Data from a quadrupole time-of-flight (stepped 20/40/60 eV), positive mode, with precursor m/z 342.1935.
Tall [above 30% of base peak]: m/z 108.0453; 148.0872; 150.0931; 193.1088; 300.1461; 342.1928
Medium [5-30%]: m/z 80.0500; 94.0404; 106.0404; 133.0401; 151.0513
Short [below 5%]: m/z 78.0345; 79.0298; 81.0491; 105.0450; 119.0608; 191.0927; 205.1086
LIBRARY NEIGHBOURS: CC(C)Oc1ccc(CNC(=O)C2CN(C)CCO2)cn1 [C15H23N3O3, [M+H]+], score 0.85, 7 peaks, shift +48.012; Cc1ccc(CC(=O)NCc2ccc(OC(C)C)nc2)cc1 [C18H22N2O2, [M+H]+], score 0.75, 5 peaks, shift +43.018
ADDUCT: [M+H]+
FORMULA: C18H23N5O2
GROUPS: amide, pyridine, pyrrolidine, pyrimidine
NAME: N-[(6-propoxypyridin-3-yl)methyl]-2-(pyrrolidin-1-yl)pyrimidine-4-carboxamide
SMILES: c1cc(OCCC)ncc1CNC(=O)c1ccnc(N2CCCC2)n1
